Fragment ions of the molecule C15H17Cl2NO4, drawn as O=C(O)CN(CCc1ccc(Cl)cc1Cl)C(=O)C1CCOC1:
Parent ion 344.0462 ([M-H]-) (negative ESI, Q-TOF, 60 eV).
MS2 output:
mass: 74.0243, 85.0290, 96.0461, 98.0611, 128.0714, 158.9788
Abundance: 15, 10, 6, 100, 11, 5
annotation: C2H4NO2-, C4H5O2-, C5H6NO-, C5H8NO-, C6H10NO2-, C7H5Cl2-
